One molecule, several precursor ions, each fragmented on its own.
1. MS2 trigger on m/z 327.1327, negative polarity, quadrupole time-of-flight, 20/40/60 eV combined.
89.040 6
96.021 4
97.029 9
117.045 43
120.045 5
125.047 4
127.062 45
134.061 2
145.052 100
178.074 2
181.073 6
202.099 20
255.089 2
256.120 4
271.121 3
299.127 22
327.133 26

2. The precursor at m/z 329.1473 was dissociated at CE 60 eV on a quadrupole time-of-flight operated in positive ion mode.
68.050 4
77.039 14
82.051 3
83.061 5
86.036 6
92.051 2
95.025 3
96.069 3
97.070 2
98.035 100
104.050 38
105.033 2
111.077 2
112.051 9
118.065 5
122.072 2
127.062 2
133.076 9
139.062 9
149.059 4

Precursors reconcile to 328.1400 from 327.1327 as [M-H]-; 328.1400 from 329.1473 as [M+H]+.
1. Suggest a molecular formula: C14H16N8O2
2. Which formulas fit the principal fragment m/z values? from the [M+H]+ precursor, 139.062 C5H7N4O+, 112.051 C4H6N3O+, 98.035 C3H4N3O+, 86.036 C2H4N3O+, 77.039 C6H5+
3. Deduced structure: O=C(C(C)n1nnc(-c2ccccc2)n1)N(C)Cc1n[nH]c(=O)[nH]1
4. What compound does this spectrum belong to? N-methyl-N-[(5-oxo-4,5-dihydro-1H-1,2,4-triazol-3-yl)methyl]-2-(5-phenyl-2H-1,2,3,4-tetrazol-2-yl)propanamide
